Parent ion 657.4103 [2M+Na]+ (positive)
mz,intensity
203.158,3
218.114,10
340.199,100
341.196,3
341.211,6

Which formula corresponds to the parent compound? C18H27N3O2. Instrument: Bruker timsTOF Pro 2. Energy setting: 60 eV. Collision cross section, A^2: 259.6.
